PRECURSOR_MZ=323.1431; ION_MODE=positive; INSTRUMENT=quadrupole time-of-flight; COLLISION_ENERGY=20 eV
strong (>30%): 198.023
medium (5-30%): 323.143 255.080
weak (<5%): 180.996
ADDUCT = [M+H]+
FORMULA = C16H22N2O3S
SMILES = Cc1ccc(S(N)(=O)=O)c(C(=O)N(C2CC2)C(C)C2CC2)c1
